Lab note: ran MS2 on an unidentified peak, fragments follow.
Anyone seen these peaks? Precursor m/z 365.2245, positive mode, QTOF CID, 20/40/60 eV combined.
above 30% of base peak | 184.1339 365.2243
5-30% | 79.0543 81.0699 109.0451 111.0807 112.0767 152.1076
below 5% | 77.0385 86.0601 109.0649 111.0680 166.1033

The [M+H]+ assignment implies a neutral mass of 365.2245 - 1.0073 = 364.2172 Da.
Elemental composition C20H29FN2O3 (+2.8 ppm, RDBE 7), picked from 34 formulas within 10 ppm.
Fragment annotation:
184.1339 C10H18NO2+, loss of C10H12FNO
112.0767 C6H10NO+, loss of C14H20FNO2
111.0807 C7H11O+, loss of C13H19FN2O2
109.0451 C7H6F+, loss of C13H24N2O3; fluorobenzyl
79.0543 C6H7+, loss of C14H23FN2O3
Verdict: CCN(Cc1cccc(F)c1)C(=O)CN1CCOC2CCC(OC)CC21 (formula C20H29FN2O3).
